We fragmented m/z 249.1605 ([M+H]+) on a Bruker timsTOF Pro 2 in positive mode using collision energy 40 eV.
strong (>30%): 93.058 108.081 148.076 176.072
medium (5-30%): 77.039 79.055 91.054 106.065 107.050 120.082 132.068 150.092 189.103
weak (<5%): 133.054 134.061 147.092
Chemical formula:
C14H20N2O2
Inferred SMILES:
CC(=O)Nc1cc(C(=O)N(C)C(C)C)ccc1C
Common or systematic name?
3-acetamido-N,4-dimethyl-N-(propan-2-yl)benzamide
